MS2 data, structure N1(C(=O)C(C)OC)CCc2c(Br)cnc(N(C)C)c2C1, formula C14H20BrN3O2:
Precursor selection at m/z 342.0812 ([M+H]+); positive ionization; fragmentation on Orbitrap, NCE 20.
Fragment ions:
59.049|26
175.111|4
176.119|5
177.126|11
227.018|9
230.129|2
231.137|18
239.018|11
254.029|6
256.045|39
262.156|5
263.164|6
310.056|3
342.082|100
